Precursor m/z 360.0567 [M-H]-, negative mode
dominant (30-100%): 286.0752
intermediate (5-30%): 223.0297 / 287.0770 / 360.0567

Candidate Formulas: C15H12FN5O3S (-1.4 ppm), C14H19NO6S2 (-3.9 ppm), C12H19ClF2NO5P (-4.9 ppm); 123 CHNOPSFCl formulas within 10 ppm
Formula: C15H12FN5O3S
Fragments: 223.0297 C8H7N4O2S-
Groups: amide; thioether; benzene ring; pyrimidine; aryl fluoride
Name: N-(4-fluorophenyl)-2-[(7-hydroxy-6-methyl-4-oxo-3,4-dihydropteridin-2-yl)sulfanyl]acetamide
Smiles: Cc1nc2c(=O)[nH]c(SCC(=O)Nc3ccc(F)cc3)nc2nc1O
Instrument: Bruker timsTOF Pro 2
Collision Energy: 20 eV
Ccs: 180.0
